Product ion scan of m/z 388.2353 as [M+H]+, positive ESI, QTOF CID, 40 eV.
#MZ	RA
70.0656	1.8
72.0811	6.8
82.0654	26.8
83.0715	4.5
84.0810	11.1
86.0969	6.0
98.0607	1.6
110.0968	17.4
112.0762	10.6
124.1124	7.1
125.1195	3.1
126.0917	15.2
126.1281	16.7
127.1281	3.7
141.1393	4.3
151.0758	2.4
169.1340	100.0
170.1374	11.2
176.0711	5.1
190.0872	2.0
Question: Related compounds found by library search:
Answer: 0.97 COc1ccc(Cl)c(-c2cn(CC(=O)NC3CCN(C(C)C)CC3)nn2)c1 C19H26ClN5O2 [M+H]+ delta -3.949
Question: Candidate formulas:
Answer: C14H35Cl2N7O (0.0 ppm), C20H29N5O3 (+2.5 ppm), C12H34ClN9OS (-4.0 ppm), C16H35ClFN3O4 (-5.1 ppm); 45 CHNOPSFCl formulas within 10 ppm
Question: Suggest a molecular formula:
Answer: C20H29N5O3
Question: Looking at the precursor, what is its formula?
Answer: C20H30N5O3+
Question: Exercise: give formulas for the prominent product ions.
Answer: 169.1340 C9H17N2O+; 126.1281 C8H16N+; 126.0917 C7H12NO+; 124.1124 C8H14N+; 112.0762 C6H10NO+; 110.0968 C7H12N+; 84.0810 C5H10N+; 82.0654 C5H8N+
Question: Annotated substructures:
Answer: amide, methoxy, tertiary amine, benzene ring, piperidine
Question: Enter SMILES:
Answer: COc1ccc(-c2cn(CC(=O)NC3CCN(C(C)C)CC3)nn2)cc1OC
